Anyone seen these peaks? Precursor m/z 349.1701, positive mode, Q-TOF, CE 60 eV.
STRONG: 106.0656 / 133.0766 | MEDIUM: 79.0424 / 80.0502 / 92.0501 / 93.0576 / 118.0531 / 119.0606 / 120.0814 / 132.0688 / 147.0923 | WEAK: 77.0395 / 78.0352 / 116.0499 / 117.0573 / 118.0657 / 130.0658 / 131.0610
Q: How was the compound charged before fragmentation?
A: [M+H]+
Q: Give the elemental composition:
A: C17H24N4O2S
Q: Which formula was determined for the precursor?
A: C17H25N4O2S+
Q: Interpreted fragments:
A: 133.0766 C8H9N2+; 132.0688 C8H8N2+; 120.0814 C8H10N+; 119.0606 C7H7N2+; 106.0656 C7H8N+; 93.0576 C6H7N+; 92.0501 C6H6N+; 79.0424 C5H5N+
Q: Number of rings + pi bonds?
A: 8
Q: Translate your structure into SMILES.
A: Cc1nn(C(C)C)c(C)c1S(=O)(=O)N(Cc1cccnc1)C1CC1
Q: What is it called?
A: N-cyclopropyl-3,5-dimethyl-1-(propan-2-yl)-N-[(pyridin-3-yl)methyl]-1H-pyrazole-4-sulfonamide
